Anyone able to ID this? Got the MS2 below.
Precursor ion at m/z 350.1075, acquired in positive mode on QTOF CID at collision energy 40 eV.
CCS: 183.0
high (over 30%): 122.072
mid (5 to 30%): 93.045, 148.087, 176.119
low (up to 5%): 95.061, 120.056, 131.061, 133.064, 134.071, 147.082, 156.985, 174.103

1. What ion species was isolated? [M+H]+
2. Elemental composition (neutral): C17H17ClFN3O2
3. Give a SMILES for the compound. O=C(Nc1cccnc1N1CCC(O)CC1)c1ccc(Cl)cc1F
4. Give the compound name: 4-chloro-2-fluoro-N-[2-(4-hydroxypiperidin-1-yl)pyridin-3-yl]benzamide
